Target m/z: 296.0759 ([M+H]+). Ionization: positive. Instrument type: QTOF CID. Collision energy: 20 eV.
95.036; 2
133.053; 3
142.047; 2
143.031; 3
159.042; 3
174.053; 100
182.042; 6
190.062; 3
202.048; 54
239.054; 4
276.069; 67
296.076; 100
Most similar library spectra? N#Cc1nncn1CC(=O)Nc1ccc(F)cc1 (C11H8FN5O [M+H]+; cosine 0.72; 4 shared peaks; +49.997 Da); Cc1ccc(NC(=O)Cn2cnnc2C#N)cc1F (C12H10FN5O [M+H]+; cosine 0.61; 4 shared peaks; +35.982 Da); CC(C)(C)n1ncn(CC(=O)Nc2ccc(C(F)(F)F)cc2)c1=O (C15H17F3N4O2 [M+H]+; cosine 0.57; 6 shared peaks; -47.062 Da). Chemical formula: C12H8F3N5O. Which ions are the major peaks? 276.069 C12H8F2N5O+, 202.048 C9H7F3NO+, 174.053 C8H7F3N+. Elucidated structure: N#Cc1nncn1CC(=O)Nc1ccc(C(F)(F)F)cc1.
